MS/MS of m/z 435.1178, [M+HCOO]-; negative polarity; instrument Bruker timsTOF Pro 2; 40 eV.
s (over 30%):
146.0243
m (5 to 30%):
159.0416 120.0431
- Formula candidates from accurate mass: C20H17F3N2O3 (+1.2 ppm), C18H14F4N6 (-5.2 ppm), C15H16ClFN10 (-9.2 ppm); 155 CHNOPSFCl formulas within 10 ppm
- Proposed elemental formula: C20H17F3N2O3
- Double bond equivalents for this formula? 12
- What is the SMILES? O=C(CCN1C(=O)c2ccccc2C1=O)NCCc1ccc(C(F)(F)F)cc1
